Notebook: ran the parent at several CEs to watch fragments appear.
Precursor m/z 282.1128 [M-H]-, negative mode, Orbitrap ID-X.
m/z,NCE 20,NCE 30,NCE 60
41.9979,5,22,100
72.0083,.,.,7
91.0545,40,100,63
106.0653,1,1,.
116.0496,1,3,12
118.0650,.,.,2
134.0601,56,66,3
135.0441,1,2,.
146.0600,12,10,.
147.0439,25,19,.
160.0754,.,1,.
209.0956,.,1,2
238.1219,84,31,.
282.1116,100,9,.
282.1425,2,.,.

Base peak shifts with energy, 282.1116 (C17H16NO3-) first, then 41.9979 (CNO-) at the top of the ramp.
Formula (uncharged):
C17H17NO3
Output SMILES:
Cc1ccc(C(=O)NC(Cc2ccccc2)C(=O)O)cc1
Record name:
p-toluic-acid L-phenylalanine
